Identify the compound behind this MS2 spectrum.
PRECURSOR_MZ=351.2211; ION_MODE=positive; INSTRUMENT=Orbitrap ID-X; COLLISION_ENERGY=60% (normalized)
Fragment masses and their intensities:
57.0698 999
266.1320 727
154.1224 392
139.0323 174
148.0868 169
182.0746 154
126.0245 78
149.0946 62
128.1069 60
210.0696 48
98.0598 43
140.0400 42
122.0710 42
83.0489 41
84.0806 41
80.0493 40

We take [M+H]+, so the intact neutral weighs 351.2211 - 1.0073 = 350.2138 Da.
Q: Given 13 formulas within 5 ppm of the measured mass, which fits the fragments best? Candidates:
C10H26N10O4 -0.1 ppm, 82%
C17H32ClFN2O2 +0.5 ppm, 90%
C18H30N4OS -0.6 ppm, 100%
C16H32FN2O3P +1.0 ppm, 91%
C15H28F2N4O3 +2.5 ppm, 80%
Consensus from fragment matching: C18H30N4OS (-0.6 ppm error, RDBE 6).
Interpreting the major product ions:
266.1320 C13H20N3OS+, loss of piperidine (C5H11N)
210.0696 C9H12N3OS+, loss of C9H19N
182.0746 C8H12N3S+, loss of C10H19NO
154.1224 C9H16NO+, loss of C9H15N3S
139.0323 C6H7N2S+, loss of C12H24N2O
128.1069 C7H14NO+, loss of C11H17N3S
126.0245 C5H6N2S+, loss of C13H25N2O
98.0598 C5H8NO+, loss of C13H23N3S
57.0698 C4H9+, loss of C14H22N4OS; butyl cation
Each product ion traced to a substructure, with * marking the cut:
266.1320 *Cc1csc(N2CCN(C(=O)C(C)(C)C)CC2)n1
210.0696 *Cc1csc(N2CCN(C(*)=O)CC2)n1
182.0746 *Cc1csc(N2CCN(*)CC2)n1
154.1224 *CCN(CC*)C(=O)C(C)(C)C
Confirmed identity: 2,2-DIMETHYL-1-(4-{4-[(PIPERIDIN-1-YL)METHYL]-1,3-THIAZOL-2-YL}PIPERAZIN-1-YL)PROPAN-1-ONE, C18H30N4OS, CC(C)(C)C(=O)N1CCN(c2nc(CN3CCCCC3)cs2)CC1
